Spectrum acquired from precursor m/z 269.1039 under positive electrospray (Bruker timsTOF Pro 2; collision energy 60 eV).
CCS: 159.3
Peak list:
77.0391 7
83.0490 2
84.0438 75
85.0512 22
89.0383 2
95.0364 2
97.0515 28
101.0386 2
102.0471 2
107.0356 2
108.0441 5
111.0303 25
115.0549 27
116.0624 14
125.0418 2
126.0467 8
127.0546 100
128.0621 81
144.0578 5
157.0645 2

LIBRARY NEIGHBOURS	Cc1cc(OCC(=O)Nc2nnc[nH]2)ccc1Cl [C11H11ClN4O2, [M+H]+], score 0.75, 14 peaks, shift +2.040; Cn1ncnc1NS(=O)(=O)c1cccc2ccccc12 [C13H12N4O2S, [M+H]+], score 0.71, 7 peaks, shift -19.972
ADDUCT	[M+H]+
CANDIDATE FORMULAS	C11H21FO2S2 (-0.3 ppm), C14H12N4O2 (+2.2 ppm), C13H17ClN2O2 (-4.6 ppm), C10H20O6S (-5.4 ppm), C9H13ClN8 (+5.4 ppm); 21 CHNOPSFCl formulas within 10 ppm
FORMULA	C14H12N4O2
FRAGMENTS	128.0621 C10H8+; 127.0546 C10H7+; 126.0467 C10H6+; 116.0624 C9H8+; 115.0549 C9H7+; 111.0303 C3H3N4O+; 97.0515 C3H5N4+; 85.0512 C2H5N4+
SMILES	c12ccccc1cccc2OCC(=O)Nc1nnc[nH]1
